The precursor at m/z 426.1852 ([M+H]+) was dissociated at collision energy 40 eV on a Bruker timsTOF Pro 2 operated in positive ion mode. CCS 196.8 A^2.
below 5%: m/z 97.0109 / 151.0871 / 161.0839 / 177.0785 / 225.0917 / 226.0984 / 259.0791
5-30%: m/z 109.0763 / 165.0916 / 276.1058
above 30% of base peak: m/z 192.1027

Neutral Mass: 425.1773
Precursor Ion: C23H28N3O3S+
Fragments: 276.1058 C15H18NO2S+; 192.1027 C11H14NO2+; 165.0916 C10H13O2+; 161.0839 C10H11NO+; 109.0763 C6H9N2+
Formula: C23H27N3O3S
Rdbe: 12
Groups: amide, methoxy, benzene ring, thiophene, pyrazole
Smiles: COc1cc2c(cc1OC)C(c1cccs1)N(C(=O)CCc1cn(C)nc1C)CC2
